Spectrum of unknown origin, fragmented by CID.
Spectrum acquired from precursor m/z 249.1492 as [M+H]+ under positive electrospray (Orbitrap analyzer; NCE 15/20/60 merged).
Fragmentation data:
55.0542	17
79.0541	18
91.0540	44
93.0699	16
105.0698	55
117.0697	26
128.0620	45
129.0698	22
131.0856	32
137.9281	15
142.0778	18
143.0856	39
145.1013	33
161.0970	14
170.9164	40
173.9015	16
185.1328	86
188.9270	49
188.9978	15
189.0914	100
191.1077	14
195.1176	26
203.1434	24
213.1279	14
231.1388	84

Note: [M+H]+ assumed; M = 249.1492 - 1.0073 = 248.1419 Da.
Of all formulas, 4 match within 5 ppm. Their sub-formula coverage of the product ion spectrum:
C8H20N6OS 0.0 ppm, 29%
C12H21FO4 -1.9 ppm, 13%
C15H20O3 +2.7 ppm, 80%
C13H22F2S +3.6 ppm, 6%
m/z 185.1328 cannot arise from C8H20N6OS, but from C15H20O3 it is readily C14H17+.
In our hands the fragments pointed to C15H20O3: +2.7 ppm, RDBE 6.
Annotated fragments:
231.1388 C15H19O2+, loss of water (H2O)
189.0914 C12H13O2+, loss of C3H8O
185.1328 C14H17+, loss of CH4O3
145.1013 C11H13+, loss of C4H8O3
143.0856 C11H11+, loss of C4H10O3
131.0856 C10H11+, loss of C5H10O3
128.0620 C10H8+, loss of C5H13O3
105.0698 C8H9+, loss of C7H12O3
91.0540 C7H7+, loss of C8H14O3
Interpreted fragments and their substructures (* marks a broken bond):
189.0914 *CCC1C(C)CCC2C(=C)C(=O)OC21*
What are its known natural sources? Artemisia annua, Artemisia carvifolia, Artemisia apiacea
The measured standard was Arteannuin B (C15H20O3), SMILES C=C1C(=O)OC23C1CCC(C)C2CCC1(C)OC13.
